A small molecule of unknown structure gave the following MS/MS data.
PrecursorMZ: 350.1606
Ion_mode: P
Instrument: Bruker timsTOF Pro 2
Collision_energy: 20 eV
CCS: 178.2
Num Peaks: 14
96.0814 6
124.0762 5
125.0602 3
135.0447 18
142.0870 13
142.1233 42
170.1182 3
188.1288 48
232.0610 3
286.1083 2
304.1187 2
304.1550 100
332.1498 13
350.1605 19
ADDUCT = [M+H]+
FORMULA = C18H23NO6
SMILES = CCOC1CC(NC(=O)Cc2ccc3c(c2)OCO3)(C(=O)O)C1(C)C
